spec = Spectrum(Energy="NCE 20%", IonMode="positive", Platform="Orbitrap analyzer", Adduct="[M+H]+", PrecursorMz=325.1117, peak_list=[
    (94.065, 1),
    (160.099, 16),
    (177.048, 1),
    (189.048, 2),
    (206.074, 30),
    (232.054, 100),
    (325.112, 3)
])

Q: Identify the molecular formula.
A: C17H16N4OS
Q: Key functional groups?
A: urea, benzene ring, pyridine, thiazole
Q: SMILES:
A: O=C(NCCc1csc(-c2ccccn2)n1)Nc1ccccc1
Q: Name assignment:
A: N-phenyl-N'-{2-[2-(2-pyridinyl)-1,3-thiazol-4-yl]ethyl}urea
